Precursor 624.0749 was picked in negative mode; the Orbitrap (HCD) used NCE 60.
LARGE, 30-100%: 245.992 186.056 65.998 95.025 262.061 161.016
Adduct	[M-H]-
Formula	C26H17ClF9N3O3
Precursor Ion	C26H16ClF9N3O3-
Class	Benzenoids > Naphthalenes > Naphthalenecarboxylic acids and derivatives
Name	Afoxolaner
Smiles	O=C(CNC(=O)c1ccc(C2=NOC(c3cc(Cl)cc(C(F)(F)F)c3)(C(F)(F)F)C2)c2ccccc12)NCC(F)(F)F
